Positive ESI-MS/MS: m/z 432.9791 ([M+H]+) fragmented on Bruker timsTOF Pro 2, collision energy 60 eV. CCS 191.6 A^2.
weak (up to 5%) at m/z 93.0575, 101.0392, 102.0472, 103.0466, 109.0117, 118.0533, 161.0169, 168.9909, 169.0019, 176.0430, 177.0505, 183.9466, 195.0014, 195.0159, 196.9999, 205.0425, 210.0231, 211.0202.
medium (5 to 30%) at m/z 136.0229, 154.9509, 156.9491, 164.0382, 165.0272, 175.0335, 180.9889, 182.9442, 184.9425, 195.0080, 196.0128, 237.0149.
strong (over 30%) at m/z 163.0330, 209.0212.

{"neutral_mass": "431.9714", "precursor_ion": "C17H14BrN4OS2+", "formula": "C17H13BrN4OS2", "smiles": "Cc1sc2ncnc(SCc3nnc(-c4ccccc4Br)o3)c2c1C", "name": "2-(2-bromophenyl)-5-[({5,6-dimethylthieno[2,3-d]pyrimidin-4-yl}sulfanyl)methyl]-1,3,4-oxadiazole"}
